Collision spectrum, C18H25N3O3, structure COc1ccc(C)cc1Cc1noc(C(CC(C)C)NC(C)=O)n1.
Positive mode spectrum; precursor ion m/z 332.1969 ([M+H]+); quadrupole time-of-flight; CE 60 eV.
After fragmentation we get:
|m/z|Relative intensity %|label|
|:-:|:-:|:-:|
|77.0396|41|C6H5+|
|79.0554|40|C6H7+|
|86.0972|10|C5H12N+|
|103.0550|39|C8H7+|
|105.0705|100|C8H9+|
|119.0629|12|C7H7N2+|
|133.0767|14|C8H9N2+|
|134.0841|9|C8H10N2+|
|145.0768|18|C9H9N2+|
|146.0844|19|C9H10N2+|
|147.0569|20|C8H7N2O+|
|162.0790|26|C9H10N2O+|
Collision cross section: 180.3
